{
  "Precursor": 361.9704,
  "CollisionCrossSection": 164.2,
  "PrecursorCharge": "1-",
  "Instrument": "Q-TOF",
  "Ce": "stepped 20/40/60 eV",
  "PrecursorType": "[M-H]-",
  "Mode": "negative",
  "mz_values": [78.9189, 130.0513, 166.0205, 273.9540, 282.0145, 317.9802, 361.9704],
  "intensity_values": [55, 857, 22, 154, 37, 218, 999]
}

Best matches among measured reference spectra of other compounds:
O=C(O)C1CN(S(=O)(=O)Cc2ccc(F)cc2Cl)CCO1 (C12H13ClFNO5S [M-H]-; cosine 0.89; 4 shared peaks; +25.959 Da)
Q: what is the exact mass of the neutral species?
362.9776
Give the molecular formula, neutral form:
C12H14BrNO5S
Precursor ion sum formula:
C12H13BrNO5S-
Peak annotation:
317.9802 C11H13BrNO3S-, 273.9540 C9H9BrNO2S-, 130.0513 C5H8NO3-, 78.9189 Br-
Structure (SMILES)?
O=C(O)C1CN(S(=O)(=O)Cc2ccccc2Br)CCO1
